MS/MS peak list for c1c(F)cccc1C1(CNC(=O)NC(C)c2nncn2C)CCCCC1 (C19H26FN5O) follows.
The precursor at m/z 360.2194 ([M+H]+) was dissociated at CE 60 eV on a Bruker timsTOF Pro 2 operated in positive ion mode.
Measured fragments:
       mz Rel. Int.
   69.045         3
   82.040         2
   84.056       100
  109.046         9
  110.072        67
  153.077         7
CCS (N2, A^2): 182.6
